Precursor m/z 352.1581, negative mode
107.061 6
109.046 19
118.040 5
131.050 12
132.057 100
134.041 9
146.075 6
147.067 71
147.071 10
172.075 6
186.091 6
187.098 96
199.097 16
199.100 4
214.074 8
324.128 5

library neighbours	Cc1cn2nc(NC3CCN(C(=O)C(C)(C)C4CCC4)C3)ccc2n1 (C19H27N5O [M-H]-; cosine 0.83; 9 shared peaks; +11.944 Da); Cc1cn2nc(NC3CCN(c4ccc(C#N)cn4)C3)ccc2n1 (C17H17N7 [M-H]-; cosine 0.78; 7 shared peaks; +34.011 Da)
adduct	[M-H]-
candidate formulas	C19H20FN5O (+0.5 ppm), C18H27NO4S (-2.0 ppm), C11H24FN7O3S (+2.4 ppm), C10H23F4N5O4 (-9.2 ppm); 46 CHNOPSFCl formulas within 10 ppm
formula	C19H20FN5O
fragments	324.128 C17H15FN5O-; 214.074 C10H8N5O-; 187.098 C10H11N4-; 147.067 C7H7N4-; 134.041 C8H5FN-; 132.057 C7H6N3-; 131.050 C9H7O-; 109.046 C7H6F-
rdbe	12
smiles	c1c(C(=O)N2CCC(Nc3ccc4nc(C)cn4n3)C2)ccc(F)c1C
instrument	Bruker timsTOF Pro 2
collision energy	40 eV
ccs	187.7
